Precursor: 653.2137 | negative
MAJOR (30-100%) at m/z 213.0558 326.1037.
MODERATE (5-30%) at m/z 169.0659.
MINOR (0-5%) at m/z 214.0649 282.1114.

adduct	[2M-H]-
formula	C18H17NO5
smiles	c1ccccc1Oc1ccc(C(=O)N2CCOCC2C(=O)O)cc1
instrument	Bruker timsTOF Pro 2
collision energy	stepped 20/40/60 eV
ccs	246.5
